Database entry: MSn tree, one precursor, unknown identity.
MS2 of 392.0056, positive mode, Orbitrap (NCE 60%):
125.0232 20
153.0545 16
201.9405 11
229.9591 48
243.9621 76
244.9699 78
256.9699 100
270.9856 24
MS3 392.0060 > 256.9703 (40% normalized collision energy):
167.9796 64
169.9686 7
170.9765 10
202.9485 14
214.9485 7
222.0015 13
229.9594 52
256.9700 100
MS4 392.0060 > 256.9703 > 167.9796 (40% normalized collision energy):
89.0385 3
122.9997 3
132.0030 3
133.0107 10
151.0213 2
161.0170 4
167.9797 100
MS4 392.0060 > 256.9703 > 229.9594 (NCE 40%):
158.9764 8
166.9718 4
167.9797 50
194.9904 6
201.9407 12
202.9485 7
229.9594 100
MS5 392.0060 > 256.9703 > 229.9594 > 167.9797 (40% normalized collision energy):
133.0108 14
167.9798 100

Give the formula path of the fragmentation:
C14H16Cl2N3O2S2+ -(C4H9NO2S)-> C10H7Cl2N2S+ -(CHN)-> C9H6Cl2NS+
Q: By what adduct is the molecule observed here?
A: [M+H]+
Q: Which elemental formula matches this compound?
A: C14H15Cl2N3O2S2
Q: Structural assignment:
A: c1(Cl)cc(Cl)ccc1-c1csc(N2CCN(S(C)(=O)=O)CC2)n1
